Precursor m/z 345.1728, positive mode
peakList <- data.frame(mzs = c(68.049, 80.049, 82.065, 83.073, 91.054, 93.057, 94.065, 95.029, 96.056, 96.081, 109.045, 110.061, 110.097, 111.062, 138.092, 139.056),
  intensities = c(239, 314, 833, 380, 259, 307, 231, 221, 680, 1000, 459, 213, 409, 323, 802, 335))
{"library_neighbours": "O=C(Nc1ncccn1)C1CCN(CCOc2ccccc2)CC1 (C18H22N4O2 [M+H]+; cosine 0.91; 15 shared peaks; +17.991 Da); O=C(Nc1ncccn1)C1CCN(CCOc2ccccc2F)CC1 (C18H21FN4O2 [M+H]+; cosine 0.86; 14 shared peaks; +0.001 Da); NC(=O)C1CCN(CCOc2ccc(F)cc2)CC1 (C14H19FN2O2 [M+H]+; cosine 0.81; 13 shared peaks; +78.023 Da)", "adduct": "[M+H]+", "candidate_formulas": "C15H30F2O2S2 (0.0 ppm), C18H21FN4O2 (+1.9 ppm), C9H25ClN8O4 (-9.3 ppm), C16H29N2O2PS (-9.3 ppm); 56 CHNOPSFCl formulas within 10 ppm", "formula": "C18H21FN4O2", "diagnostic_ions": "109.045 = fluorobenzyl", "smiles": "O=C(Nc1ncccn1)C1CCN(CCOc2cccc(F)c2)CC1", "instrument": "Bruker timsTOF Pro 2", "collision_energy": "60 eV", "ccs": "183.4"}
